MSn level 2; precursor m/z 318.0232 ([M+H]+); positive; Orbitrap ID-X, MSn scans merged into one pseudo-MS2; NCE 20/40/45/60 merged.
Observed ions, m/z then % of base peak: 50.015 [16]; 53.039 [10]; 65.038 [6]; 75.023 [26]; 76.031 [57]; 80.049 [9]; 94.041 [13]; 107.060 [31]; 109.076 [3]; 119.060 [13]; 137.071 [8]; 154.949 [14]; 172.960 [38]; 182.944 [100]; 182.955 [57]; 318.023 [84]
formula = C14H12BrN3O
groups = amide, benzene ring, pyrimidine, aryl bromide
smiles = O=C(c1cccc(Br)c1)N1CCc2ncncc2C1
